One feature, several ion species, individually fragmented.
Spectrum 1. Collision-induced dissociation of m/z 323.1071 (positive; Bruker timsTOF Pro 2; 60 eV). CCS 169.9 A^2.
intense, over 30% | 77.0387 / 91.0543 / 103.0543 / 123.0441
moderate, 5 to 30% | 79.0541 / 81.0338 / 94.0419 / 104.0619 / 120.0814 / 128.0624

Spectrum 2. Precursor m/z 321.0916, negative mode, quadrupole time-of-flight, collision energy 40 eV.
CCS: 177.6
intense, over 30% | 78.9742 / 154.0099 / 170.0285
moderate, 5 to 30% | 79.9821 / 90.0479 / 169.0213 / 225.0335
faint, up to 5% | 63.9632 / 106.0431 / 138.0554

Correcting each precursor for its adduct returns 322.0998 from 323.1071 as [M+H]+, 322.0989 from 321.0916 as [M-H]-.
Formula	C15H18N2O4S
Fragments	from the [M+H]+ precursor, 123.0441 C7H7O2+; 120.0814 C8H10N+; 103.0543 C8H7+; 91.0543 C7H7+; 77.0387 C6H5+
Smiles	Cc1cc(C(=O)NCCc2ccc(S(N)(=O)=O)cc2)c(C)o1
